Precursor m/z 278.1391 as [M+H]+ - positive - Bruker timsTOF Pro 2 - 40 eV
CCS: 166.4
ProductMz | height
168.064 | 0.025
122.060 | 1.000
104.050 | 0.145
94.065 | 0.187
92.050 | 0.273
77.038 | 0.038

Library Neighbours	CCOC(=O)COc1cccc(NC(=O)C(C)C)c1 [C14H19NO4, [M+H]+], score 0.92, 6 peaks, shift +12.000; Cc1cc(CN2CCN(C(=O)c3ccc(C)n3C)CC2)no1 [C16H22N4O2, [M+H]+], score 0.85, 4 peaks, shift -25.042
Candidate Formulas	C15H19NO4 (+1.5 ppm), C12H20FNO5 (-2.6 ppm), C10H20ClN5O2 (+4.6 ppm), C13H24FNS2 (-5.8 ppm); 15 CHNOPSFCl formulas within 10 ppm
Formula	C15H19NO4
Smiles	CCOC(=O)COc1cccc(NC(=O)C2CCC2)c1
